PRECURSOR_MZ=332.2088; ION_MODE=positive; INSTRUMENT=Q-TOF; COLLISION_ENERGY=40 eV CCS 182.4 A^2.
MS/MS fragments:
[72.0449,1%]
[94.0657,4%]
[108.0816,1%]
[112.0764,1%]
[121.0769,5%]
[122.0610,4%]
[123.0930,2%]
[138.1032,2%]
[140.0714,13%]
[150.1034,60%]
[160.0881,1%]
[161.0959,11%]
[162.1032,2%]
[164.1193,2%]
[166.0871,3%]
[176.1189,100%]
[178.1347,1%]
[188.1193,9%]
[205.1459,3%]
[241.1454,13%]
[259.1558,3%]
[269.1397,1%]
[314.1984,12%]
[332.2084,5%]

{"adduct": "[M+H-H2O]+", "neutral_losses": "H2O (water) to 314.1984", "formula": "C17H27N5O3", "smiles": "COC1CCCCN(CC(=O)N2CCN(c3cnn(C)c3)CC2)C1=O"}
